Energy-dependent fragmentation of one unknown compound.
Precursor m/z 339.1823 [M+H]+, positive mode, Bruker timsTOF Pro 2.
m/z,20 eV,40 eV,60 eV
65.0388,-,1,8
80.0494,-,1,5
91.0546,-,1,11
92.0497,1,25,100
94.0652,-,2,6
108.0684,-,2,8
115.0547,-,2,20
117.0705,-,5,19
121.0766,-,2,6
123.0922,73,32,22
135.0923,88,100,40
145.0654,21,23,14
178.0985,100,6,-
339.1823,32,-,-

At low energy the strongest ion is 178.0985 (C9H12N3O+), but at high energy 92.0497 (C6H6N+) outgrows it.
Determine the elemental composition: C19H22N4O2. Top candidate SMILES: CC(NC(=O)NCc1cccnc1N(C)C)c1cc2ccccc2o1.
